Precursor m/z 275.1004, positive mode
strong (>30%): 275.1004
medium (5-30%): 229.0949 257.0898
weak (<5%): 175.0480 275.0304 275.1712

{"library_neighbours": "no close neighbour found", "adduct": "[M+H]+", "candidate_formulas": "C12H13F3N2O2 (+0.8 ppm), C14H17ClF2O (-1.7 ppm), C9H20ClFN2O2S (+4.8 ppm); 15 CHNOPSFCl formulas within 5 ppm", "formula": "C12H13F3N2O2", "fragments": "257.0898 C12H12F3N2O+, 229.0949 C11H12F3N2+, 175.0480 C7H6F3N2+", "smiles": "O=C(O)C1CCN(c2ccc(C(F)(F)F)cn2)CC1", "instrument": "Orbitrap ID-X", "collision_energy": "20% (normalized)"}
